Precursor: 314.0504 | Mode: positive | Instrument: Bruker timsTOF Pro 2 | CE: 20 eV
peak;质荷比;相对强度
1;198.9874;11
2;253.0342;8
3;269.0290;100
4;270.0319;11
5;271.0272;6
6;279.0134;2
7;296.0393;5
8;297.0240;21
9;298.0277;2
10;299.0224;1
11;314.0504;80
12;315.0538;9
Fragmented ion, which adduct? [M+H]+. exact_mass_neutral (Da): 313.0426. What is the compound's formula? C12H16BrN3O2. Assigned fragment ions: 297.0240 C12H14BrN2O2+, 296.0393 C12H15BrN3O+, 269.0290 C11H14BrN2O+, 253.0342 C11H14BrN2+, 198.9874 C7H8BrN2+. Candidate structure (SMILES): Cc1cnc(N2CCCC(O)(C(N)=O)C2)c(Br)c1.
